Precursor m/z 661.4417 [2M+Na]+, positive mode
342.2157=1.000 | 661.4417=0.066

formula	C18H29N3O2
fragments	342.2157 C18H29N3NaO2+
instrument	Bruker timsTOF Pro 2
collision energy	20 eV
ccs	259.2
